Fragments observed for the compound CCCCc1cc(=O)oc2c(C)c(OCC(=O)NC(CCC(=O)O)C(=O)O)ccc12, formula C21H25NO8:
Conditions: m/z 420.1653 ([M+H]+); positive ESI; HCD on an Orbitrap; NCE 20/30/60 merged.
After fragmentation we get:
245.1168:1.00 C15H17O3+|233.1168:0.33 C14H17O3+|170.0445:0.30 C7H8NO4+|68.0490:0.20 C4H6N+|84.0439:0.20 C4H6NO+|374.1596:0.18 C20H24NO6+|145.0641:0.16 C10H9O+|273.1119:0.15 C16H17O4+|420.1653:0.13 C21H26NO8+|187.1111:0.13 C13H15O+|123.0435:0.12|402.1548:0.12 C21H24NO7+|217.1219:0.11 C14H17O2+|114.0546:0.11 C5H8NO2+|149.0590:0.07 C9H9O2+|328.1546:0.06 C19H22NO4+
